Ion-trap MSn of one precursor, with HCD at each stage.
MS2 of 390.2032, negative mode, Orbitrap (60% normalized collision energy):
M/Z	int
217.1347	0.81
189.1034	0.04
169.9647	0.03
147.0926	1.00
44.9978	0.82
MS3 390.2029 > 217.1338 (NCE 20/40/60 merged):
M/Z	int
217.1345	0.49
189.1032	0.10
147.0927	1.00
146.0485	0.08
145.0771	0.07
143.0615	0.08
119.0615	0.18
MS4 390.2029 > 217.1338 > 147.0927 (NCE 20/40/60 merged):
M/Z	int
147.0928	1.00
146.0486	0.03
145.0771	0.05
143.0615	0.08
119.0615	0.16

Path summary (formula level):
C20H28N3O5- -(C7H11NO4)-> C13H17N2O- -(C4H6O)-> C9H11N2-
{"adduct": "[M+HCOO]-", "formula": "C19H27N3O3", "smiles": "CC(C)C(=O)N1CCCc2ccc(NC(=O)NCC3CCCO3)cc21"}
